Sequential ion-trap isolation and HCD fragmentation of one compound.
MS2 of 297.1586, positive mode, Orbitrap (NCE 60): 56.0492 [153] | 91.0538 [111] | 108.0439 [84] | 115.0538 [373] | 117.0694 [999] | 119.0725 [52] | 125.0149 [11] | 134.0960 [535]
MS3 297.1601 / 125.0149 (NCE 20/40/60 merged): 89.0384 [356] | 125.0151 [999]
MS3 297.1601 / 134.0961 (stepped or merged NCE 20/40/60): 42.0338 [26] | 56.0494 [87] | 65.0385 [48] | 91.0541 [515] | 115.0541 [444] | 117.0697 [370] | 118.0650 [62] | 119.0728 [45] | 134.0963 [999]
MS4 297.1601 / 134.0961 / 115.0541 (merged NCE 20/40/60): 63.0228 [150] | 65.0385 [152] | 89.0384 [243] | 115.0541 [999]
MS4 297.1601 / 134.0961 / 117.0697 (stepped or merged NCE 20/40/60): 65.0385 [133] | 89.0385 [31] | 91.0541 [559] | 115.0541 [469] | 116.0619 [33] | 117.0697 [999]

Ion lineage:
C18H21N2O2+, minus C9H9NO2 gives C9H12N+, minus H5N gives C9H7+
C18H21N2O2+, minus C9H9NO2 gives C9H12N+, minus H3N gives C9H9+
1. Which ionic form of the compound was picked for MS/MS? [M+H-H2O]+
2. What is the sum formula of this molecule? C18H22N2O3
3. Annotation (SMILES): CCOc1ccc(NC(=O)NCC(C)(O)c2ccccc2)cc1
